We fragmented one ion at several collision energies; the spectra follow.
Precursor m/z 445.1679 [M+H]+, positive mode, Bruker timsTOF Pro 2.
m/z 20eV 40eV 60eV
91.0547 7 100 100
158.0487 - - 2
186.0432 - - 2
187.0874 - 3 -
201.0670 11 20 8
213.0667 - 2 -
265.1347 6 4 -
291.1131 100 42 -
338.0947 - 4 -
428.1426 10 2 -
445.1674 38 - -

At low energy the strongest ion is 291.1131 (C18H15N2O2+), but at high energy 91.0547 (C7H7+) outgrows it.
{"fragments": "428.1426 C25H19FN3O3+; 291.1131 C18H15N2O2+; 91.0547 C7H7+", "formula": "C25H21FN4O3", "smiles": "C(N)(=O)c1cc(NC(=O)c2cn(Cc3ccccc3)nc2-c2cccc(OC)c2)ccc1F"}
